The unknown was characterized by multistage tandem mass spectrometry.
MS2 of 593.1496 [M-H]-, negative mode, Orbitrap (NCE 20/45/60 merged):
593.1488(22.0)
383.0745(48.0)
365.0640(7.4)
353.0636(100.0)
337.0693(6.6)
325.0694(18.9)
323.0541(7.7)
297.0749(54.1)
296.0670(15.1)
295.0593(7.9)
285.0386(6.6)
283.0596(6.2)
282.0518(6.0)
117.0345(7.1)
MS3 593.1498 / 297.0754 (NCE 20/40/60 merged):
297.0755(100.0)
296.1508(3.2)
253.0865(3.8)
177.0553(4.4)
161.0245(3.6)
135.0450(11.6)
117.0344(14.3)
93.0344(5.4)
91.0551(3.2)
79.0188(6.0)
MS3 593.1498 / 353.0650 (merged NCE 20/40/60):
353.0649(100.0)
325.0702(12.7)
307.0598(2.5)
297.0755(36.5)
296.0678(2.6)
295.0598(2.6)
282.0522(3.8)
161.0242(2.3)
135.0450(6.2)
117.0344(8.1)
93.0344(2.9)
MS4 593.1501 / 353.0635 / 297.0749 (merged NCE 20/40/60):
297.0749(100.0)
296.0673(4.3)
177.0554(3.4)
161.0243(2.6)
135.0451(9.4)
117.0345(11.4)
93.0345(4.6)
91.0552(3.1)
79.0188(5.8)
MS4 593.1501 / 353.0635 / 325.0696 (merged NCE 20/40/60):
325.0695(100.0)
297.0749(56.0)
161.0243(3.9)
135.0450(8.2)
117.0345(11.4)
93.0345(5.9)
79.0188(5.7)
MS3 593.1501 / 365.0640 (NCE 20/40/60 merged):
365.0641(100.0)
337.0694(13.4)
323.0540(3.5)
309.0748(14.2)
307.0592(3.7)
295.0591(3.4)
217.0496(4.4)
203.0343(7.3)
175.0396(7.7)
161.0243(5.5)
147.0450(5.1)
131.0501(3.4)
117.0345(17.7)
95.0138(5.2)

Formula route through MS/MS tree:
C27H29O15-, minus C10H16O10 gives C17H13O5-
C27H29O15-, minus C8H16O8 gives C19H13O7-
C27H29O15-, minus C7H16O8 gives C20H13O7-
State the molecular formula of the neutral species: C27H30O15
What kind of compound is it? Flavonoid glycosides
Molecular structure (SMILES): O=c1cc(-c2ccc(O)cc2)oc2c(C3OC(CO)C(O)C(O)C3O)c(O)c(C3OC(CO)C(O)C(O)C3O)c(O)c12
What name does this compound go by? Vicenin 2
Source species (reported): Passiflora incarnata, Citrus reticulata, among others
